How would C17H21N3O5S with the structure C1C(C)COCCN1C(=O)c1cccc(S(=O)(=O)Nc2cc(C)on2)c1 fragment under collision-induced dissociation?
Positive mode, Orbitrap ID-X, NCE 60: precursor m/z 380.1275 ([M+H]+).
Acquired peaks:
Ion m/z:
65.0383, 75.0226, 76.0304, 90.0335, 91.0538, 92.0491, 95.0487, 103.0538, 104.0252, 118.0284, 118.0647, 125.0341, 128.0491, 131.0600, 136.0151, 145.0756, 146.0596, 158.0470, 173.0707, 283.0384
relative abundance:
0.08, 0.07, 0.27, 0.09, 0.07, 0.13, 0.10, 0.22, 1.00, 0.25, 0.08, 0.12, 0.15, 0.12, 0.27, 0.14, 0.14, 0.28, 0.08, 0.12
ann:
C5H5+, C6H3+, C6H4+, C6H4N+, -, C6H6N+, C6H7O+, -, -, C7H4NO+, C8H8N+, -, -, -, -, -, C9H8NO+, -, -, -
